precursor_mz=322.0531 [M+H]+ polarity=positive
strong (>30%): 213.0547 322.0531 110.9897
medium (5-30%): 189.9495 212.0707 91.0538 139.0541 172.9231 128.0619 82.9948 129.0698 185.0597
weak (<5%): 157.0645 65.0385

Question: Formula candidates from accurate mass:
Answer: C18H11NO3S (-0.4 ppm), C10H15N3O5S2 (+1.6 ppm), C7H11ClF3N5O4 (+2.0 ppm), C13H12ClN5OS (+2.2 ppm), C12H17Cl2N3OS (-3.5 ppm); 40 CHNOPSFCl formulas within 5 ppm
Question: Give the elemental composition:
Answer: C18H11NO3S
Question: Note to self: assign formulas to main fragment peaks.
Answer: 212.0707 C13H10NO2+, 110.9897 C5H3OS+, 82.9948 C4H3S+
Question: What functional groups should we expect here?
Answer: amide; benzene ring; thiophene
Question: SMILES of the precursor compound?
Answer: O=C(Nc1ccc2c(=O)c3ccccc3oc2c1)c1cccs1
Question: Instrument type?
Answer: Orbitrap ID-X, MSn scans merged into one pseudo-MS2
Question: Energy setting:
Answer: stepped or merged NCE 20/40/45/60
